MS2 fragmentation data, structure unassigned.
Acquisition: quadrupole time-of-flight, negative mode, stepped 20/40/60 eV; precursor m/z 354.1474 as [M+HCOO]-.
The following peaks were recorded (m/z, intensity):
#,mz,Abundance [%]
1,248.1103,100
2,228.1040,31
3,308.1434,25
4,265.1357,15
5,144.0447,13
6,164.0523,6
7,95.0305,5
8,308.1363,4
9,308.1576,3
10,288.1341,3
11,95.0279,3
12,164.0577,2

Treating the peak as [M+HCOO]- leaves a neutral of 354.1474 - 44.9982 = 309.1492 Da.
27 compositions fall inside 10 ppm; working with C15H20FN3O3 (+1.1 ppm; RDBE 7).
Taking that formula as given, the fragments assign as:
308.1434 C15H19FN3O3-, loss of formic acid from the adduct (CH2O2)
288.1341 C15H18N3O3-, loss of CH3FO2
265.1357 C14H18FN2O2-, loss of C2H3NO3
248.1103 C14H15FNO2-, loss of C2H6N2O3
164.0523 C9H7FNO-, loss of C7H14N2O4
144.0447 C9H6NO-, loss of C7H15FN2O4
95.0305 C6H4F-, loss of C10H17N3O5
Our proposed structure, NC(=O)NC(CC(=O)NCC1CCCO1)c1ccccc1F, matches the formula C15H20FN3O3.
